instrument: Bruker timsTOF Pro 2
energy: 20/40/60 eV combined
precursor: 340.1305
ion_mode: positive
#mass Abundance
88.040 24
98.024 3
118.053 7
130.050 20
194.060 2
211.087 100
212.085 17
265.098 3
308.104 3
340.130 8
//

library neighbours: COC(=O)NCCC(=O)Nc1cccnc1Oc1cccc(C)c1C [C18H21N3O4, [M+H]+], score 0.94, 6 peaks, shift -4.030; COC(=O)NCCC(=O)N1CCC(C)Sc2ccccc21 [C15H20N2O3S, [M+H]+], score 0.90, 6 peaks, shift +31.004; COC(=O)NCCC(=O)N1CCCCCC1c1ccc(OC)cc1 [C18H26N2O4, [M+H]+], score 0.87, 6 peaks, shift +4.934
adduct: [M+H]+
formula: C18H17N3O4
fragments: 211.087 C13H11N2O+, 130.050 C5H8NO3+, 88.040 C3H6NO2+
name: methyl N-(2-{[4-(1,3-benzoxazol-2-yl)phenyl]carbamoyl}ethyl)carbamate
smiles: COC(=O)NCCC(=O)Nc1ccc(-c2nc3ccccc3o2)cc1
